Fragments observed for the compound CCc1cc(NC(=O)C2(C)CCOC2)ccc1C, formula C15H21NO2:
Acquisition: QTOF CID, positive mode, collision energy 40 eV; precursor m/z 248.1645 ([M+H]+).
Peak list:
m/z (Th),Int.,ion
85.0657,100,C5H9O+
91.0548,57,C7H7+
93.0699,7,C7H9+
105.0700,11,C8H9+
107.0859,13,C8H11+
108.0824,7,C7H10N+
117.0700,23,C9H9+
119.0743,12,C8H9N+
119.0860,31,C9H11+
120.0800,10,C8H10N+
134.0971,79,C9H12N+
136.1130,9,C9H14N+
146.0972,17,C10H12N+
148.1131,45,C10H14N+
170.0969,8,C12H12N+
188.1072,7,C12H14NO+
Ion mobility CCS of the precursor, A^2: 162.5
